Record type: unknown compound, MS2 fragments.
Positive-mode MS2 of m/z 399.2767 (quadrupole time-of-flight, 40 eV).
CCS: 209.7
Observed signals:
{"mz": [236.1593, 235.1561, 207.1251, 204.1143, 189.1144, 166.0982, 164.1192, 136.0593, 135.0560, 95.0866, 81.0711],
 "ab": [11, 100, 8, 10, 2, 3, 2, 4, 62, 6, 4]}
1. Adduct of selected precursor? [M+H]+
2. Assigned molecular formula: C23H34N4O2
3. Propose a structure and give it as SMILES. CN(C(=O)C1CCC(C2CCC2)CC1)C1CCN(C(=O)c2cc3n(n2)CCC3)C1
